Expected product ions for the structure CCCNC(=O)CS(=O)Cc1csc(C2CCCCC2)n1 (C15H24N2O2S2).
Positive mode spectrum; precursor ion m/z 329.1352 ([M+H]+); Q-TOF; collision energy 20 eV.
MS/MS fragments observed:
strong (>30%): 180.0848 [C10H14NS+] 181.0924 [C10H15NS+] 311.1252 [C15H23N2OS2+]
medium (5-30%): 198.0957 329.1357 [C15H25N2O2S2+]
weak (<5%): 132.0484 [C5H10NOS+]
